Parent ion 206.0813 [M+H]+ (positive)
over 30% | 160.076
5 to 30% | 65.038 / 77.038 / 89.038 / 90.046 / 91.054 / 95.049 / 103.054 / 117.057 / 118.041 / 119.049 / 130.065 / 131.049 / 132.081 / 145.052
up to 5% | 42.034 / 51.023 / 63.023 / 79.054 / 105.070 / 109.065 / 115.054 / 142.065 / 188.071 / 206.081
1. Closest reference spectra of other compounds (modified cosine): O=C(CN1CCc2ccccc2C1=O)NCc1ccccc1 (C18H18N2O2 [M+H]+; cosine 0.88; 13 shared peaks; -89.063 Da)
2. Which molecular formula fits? C11H11NO3
3. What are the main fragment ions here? 160.076 C10H10NO+, 145.052 C9H7NO+, 132.081 C9H10N+, 130.065 C9H8N+, 119.049 C8H7O+, 103.054 C8H7+, 91.054 C7H7+, 90.046 C7H6+
4. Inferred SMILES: O=C(O)CN1CCc2ccccc2C1=O
5. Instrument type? Orbitrap ID-X, MSn scans merged into one pseudo-MS2
6. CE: stepped or merged NCE 20/30/40/60
